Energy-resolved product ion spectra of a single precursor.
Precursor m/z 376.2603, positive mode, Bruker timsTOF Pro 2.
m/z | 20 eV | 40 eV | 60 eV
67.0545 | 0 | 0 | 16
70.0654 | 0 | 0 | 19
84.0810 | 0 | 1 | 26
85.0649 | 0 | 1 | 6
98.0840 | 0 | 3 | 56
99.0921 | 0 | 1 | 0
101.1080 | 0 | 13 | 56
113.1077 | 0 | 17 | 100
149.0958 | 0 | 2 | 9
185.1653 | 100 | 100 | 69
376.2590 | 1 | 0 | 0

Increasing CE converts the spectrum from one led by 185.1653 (C10H21N2O+) to one led by 113.1077 (C6H13N2+).
{"adduct": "[M+H]+", "fragments": "185.1653 C10H21N2O+, 113.1077 C6H13N2+, 101.1080 C5H13N2+, 98.0840 C5H10N2+, 84.0810 C5H10N+, 70.0654 C4H8N+, 67.0545 C5H7+", "formula": "C21H33N3O3", "name": "(2S)-N-[2-(4-hydroxy-3,5-dimethylphenyl)ethyl]-2-methyl-4-(oxan-4-yl)piperazine-1-carboxamide", "smiles": "C1(N2CCN(C(=O)NCCc3cc(C)c(O)c(C)c3)C(C)C2)CCOCC1"}
